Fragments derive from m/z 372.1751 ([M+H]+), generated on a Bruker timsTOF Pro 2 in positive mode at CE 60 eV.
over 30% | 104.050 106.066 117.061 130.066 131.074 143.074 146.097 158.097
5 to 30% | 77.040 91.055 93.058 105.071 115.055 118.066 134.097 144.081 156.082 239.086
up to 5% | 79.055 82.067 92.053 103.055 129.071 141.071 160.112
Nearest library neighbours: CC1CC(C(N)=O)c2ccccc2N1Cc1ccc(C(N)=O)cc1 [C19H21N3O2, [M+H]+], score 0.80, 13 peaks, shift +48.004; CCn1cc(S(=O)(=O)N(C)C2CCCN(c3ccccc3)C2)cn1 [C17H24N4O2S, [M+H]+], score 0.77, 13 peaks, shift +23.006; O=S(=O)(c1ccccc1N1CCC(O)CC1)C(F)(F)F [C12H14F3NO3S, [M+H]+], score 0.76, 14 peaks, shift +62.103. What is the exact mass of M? 371.1667. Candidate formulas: C11H27FN7O2PS (+2.6 ppm), C20H25N3O2S (+2.9 ppm), C22H23F2NO2 (-5.0 ppm); 69 CHNOPSFCl formulas within 10 ppm. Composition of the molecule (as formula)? C20H25N3O2S. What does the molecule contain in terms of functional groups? aniline nitrogen, sulfonamide, benzene ring, pyrrolidine. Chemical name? N-[(1-phenylpyrrolidin-3-yl)methyl]-1,2,3,4-tetrahydroisoquinoline-2-sulfonamide. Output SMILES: c1(N2CCC(CNS(=O)(=O)N3CCc4ccccc4C3)C2)ccccc1.
